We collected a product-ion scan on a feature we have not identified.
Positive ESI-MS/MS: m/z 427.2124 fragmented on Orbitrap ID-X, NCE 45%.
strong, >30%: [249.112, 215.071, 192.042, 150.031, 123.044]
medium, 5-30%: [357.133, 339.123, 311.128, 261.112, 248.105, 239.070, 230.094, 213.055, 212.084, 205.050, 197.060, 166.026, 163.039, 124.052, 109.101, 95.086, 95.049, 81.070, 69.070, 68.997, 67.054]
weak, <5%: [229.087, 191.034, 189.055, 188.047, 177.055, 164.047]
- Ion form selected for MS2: [M+H]+
- Chemical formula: C25H30O6
- Top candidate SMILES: CCCCCc1cc2cc(O)cc(Oc3c(O)cc(O)cc3CCCCC)c2c(=O)o1
